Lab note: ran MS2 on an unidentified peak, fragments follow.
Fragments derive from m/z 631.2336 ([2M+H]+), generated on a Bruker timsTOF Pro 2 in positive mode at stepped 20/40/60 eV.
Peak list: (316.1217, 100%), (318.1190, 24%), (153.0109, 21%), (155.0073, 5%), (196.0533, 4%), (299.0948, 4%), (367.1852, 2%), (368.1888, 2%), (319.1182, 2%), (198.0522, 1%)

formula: C17H18ClN3O
smiles: Cc1cc(C(=O)N2CCNC(c3cccnc3)C2)ccc1Cl
